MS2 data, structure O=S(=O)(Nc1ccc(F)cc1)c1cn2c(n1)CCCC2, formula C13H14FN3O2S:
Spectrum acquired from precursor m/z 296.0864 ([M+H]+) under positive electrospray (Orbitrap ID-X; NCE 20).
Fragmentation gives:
| mz | Abundance (%) |
| ----- | ----- |
| 111.048 | 17 |
| 123.092 | 27 |
| 137.071 | 6 |
| 203.049 | 100 |
| 296.086 | 84 |
